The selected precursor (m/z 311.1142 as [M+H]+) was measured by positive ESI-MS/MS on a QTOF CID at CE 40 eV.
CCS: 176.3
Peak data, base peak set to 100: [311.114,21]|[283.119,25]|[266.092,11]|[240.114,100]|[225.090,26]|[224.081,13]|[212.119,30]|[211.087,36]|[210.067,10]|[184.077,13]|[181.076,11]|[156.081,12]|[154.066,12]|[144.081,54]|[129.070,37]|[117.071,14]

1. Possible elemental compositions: C9H19F4N2O3P (-0.1 ppm), C16H14N4O3 (+1.1 ppm), C12H18F3N2O2P (+3.6 ppm), C9H11FN10O2 (+6.0 ppm), C9H19N4O6P (+8.7 ppm); 46 CHNOPSFCl formulas within 10 ppm
2. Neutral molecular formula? C16H14N4O3
3. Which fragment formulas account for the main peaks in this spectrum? 283.119 C15H15N4O2+; 117.071 C9H9+
4. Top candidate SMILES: Cc1ccccc1C=Cc1nc2c(=O)[nH]c(=O)n(C)c2nc1O
